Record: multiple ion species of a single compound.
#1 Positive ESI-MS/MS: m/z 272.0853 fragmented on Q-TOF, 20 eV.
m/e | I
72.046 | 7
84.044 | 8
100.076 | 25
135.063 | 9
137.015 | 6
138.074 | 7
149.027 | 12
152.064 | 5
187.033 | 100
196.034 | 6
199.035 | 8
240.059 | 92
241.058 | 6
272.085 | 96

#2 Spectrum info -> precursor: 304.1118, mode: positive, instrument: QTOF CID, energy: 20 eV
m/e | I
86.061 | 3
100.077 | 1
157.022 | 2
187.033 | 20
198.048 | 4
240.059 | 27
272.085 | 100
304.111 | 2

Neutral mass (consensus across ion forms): 303.1042 from 272.0853 as [M+H-CH3OH]+, 303.1045 from 304.1118 as [M+H]+
1. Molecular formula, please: C14H19ClFNO3
2. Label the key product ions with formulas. from the [M+H-CH3OH]+ precursor, 240.059 C12H12ClFNO+, 199.035 C10H9ClFO+, 187.033 C9H9ClFO+, 149.027 C8H4FNO+, 100.076 C5H10NO+
3. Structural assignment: COC(CN1CCOC(c2ccc(F)cc2Cl)C1)OC
4. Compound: 2-(2-chloro-4-fluorophenyl)-4-(2,2-dimethoxyethyl)morpholine
